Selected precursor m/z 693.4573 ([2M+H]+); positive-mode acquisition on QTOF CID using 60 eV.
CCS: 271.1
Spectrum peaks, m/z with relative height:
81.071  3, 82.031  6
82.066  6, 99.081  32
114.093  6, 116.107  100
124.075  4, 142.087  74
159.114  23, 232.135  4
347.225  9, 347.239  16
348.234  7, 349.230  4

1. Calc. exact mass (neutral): 346.2256
2. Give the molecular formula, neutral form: C20H30N2O3
3. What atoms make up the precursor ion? C40H61N4O6+
4. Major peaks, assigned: 159.114 C7H15N2O2+, 142.087 C7H12NO2+, 116.107 C6H14NO+, 99.081 C6H11O+, 82.066 C5H8N+
5. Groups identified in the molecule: alcohol, methoxy, urea, benzene ring, pyrrolidine
6. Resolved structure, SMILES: COc1cccc(C2(CNC(=O)N3CCC(CCO)C3)CCCC2)c1
7. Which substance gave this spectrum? 3-(2-hydroxyethyl)-N-{[1-(3-methoxyphenyl)cyclopentyl]methyl}pyrrolidine-1-carboxamide
